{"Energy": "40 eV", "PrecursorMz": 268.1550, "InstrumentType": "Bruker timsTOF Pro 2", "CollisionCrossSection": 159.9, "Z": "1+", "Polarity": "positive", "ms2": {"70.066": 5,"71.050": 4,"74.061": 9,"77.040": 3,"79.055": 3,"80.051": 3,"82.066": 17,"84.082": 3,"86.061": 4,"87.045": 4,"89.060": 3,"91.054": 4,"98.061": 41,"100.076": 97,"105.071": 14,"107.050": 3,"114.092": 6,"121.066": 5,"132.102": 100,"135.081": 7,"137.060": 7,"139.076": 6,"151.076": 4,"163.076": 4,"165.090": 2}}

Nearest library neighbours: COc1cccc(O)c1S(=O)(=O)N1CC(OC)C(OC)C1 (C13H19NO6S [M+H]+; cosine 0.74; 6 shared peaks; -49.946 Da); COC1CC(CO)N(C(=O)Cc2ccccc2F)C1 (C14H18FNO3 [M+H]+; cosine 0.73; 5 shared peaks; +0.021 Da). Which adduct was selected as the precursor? [M+H]+. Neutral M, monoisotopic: 267.1471. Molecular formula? C14H21NO4. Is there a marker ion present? 121.066 = methoxybenzyl. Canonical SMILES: COCC(O)CN1CCOc2cc(OC)ccc2C1. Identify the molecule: (2S)-1-methoxy-3-(8-methoxy-2,3,4,5-tetrahydro-1,4-benzoxazepin-4-yl)propan-2-ol.
